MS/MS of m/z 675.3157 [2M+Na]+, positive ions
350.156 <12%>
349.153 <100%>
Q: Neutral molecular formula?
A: C19H22N2O3
Q: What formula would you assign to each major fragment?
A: 349.153 C19H22N2NaO3+
Q: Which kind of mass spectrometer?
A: Bruker timsTOF Pro 2
Q: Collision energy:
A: stepped 20/40/60 eV
Q: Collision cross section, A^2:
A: 250.1
